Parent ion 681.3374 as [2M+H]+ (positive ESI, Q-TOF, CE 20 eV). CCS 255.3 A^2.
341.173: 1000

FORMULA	C17H20N6O2
FRAGMENTS	341.173 C17H21N6O2+
